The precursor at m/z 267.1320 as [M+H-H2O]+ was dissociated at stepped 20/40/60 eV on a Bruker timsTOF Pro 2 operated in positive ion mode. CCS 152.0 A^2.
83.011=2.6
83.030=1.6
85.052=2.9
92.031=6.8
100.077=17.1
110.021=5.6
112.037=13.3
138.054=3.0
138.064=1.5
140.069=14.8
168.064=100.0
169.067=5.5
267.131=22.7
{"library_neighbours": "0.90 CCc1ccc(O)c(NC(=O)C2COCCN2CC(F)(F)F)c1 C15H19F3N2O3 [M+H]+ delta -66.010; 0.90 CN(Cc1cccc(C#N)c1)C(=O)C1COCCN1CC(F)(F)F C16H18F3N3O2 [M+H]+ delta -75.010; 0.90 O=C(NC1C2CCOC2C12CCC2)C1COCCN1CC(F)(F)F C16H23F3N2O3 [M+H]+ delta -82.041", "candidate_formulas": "C11H19F3N2O3 (+1.8 ppm), C8H21ClN6O3 (-3.8 ppm), C19H18F2 (-8.3 ppm); 25 CHNOPSFCl formulas within 10 ppm", "formula": "C11H19F3N2O3", "fragments": "168.064 C6H9F3NO+; 140.069 C5H9F3N+; 112.037 C3H5F3N+; 110.021 C3H3F3N+; 100.077 C5H10NO+; 92.031 C3H4F2N+", "groups": "amide, alcohol, tertiary amine, morpholine, trifluoromethyl", "smiles": "CC(C)(O)CNC(=O)C1COCCN1CC(F)(F)F"}
